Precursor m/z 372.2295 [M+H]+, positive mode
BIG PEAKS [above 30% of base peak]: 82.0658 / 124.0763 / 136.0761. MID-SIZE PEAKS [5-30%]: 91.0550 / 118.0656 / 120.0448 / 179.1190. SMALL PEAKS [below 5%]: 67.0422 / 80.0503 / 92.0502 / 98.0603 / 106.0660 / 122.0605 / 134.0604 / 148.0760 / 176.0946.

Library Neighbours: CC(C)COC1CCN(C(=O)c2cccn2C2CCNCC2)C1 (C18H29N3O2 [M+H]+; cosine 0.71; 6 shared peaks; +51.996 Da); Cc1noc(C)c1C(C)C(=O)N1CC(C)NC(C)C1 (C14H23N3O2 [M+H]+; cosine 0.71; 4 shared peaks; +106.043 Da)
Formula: C21H29N3O3
Precursor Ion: C21H30N3O3+
Fragments: 179.1190 C10H15N2O+; 136.0761 C8H10NO+; 124.0763 C7H10NO+; 120.0448 C7H6NO+; 118.0656 C8H8N+; 92.0502 C6H6N+; 91.0550 C7H7+; 82.0658 C5H8N+
Rdbe: 9
Smiles: Cc1noc(C)c1C(C)C(=O)N1CCN(c2ccccc2OC(C)C)CC1
Name: 2-(3,5-dimethyl-1,2-oxazol-4-yl)-1-{4-[2-(propan-2-yloxy)phenyl]piperazin-1-yl}propan-1-one
Instrument: Bruker timsTOF Pro 2
Collision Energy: 60 eV
